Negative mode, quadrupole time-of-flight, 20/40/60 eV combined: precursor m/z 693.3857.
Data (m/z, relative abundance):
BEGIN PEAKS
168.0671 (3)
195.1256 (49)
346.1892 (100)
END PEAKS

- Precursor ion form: [2M-H]-
- Candidate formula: C17H25N5O3
- Assigned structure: CCCc1n[nH]c(C2CN(C(=O)C3CC(=O)N(C4CC4)C3)CCO2)n1
